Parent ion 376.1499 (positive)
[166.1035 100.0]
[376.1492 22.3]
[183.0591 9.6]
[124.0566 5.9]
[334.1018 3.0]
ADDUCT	[M+H]+
CANDIDATE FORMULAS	C12H22FN9S2 (+0.7 ppm), C19H22FN3O2S (+2.5 ppm), C16H18FN7O3 (-7.7 ppm), C17H30NO2PS2 (-7.8 ppm), C17H22N5O3P (-9.1 ppm); 96 CHNOPSFCl formulas within 10 ppm
FORMULA	C19H22FN3O2S
PRECURSOR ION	C19H23FN3O2S+
FRAGMENTS	183.0591 C8H11N2OS+; 166.1035 C10H13FN+; 124.0566 C7H7FN+
GROUPS	amide, aniline nitrogen, thioether, benzene ring, aryl fluoride
SMILES	c1cc(N(CC(=O)Nc2ccccc2SCC(N)=O)C(C)C)ccc1F
NAME	2-[(2-{2-[(4-fluorophenyl)(propan-2-yl)amino]acetamido}phenyl)sulfanyl]acetamide
INSTRUMENT	Bruker timsTOF Pro 2
COLLISION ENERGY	20 eV
CCS	190.0
